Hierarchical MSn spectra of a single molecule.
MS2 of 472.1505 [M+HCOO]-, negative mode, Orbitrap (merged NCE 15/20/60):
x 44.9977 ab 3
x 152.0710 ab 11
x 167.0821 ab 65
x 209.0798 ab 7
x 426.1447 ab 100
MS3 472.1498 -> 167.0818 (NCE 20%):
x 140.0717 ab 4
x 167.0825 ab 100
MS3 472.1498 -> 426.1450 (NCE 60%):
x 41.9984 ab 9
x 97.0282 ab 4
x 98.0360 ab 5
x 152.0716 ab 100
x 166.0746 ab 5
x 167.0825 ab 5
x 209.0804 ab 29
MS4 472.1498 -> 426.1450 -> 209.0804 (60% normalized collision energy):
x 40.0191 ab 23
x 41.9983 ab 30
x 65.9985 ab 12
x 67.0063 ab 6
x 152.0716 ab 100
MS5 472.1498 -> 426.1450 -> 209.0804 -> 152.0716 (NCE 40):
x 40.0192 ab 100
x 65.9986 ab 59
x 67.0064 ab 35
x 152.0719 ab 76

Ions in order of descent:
C21H22F4N3O5- -(C13H11F4NO3)-> C8H11N2O2-
C21H22F4N3O5- -(CH2O2)-> C20H20F4N3O3-
1. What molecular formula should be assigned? C20H21F4N3O3
2. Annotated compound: 3-({1-[3-fluoro-5-(trifluoromethyl)phenyl]cyclopropyl}methyl)-1-[5-(oxan-4-yl)-1,2-oxazol-3-yl]urea
3. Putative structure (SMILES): O=C(NCC1(c2cc(F)cc(C(F)(F)F)c2)CC1)Nc1cc(C2CCOCC2)on1
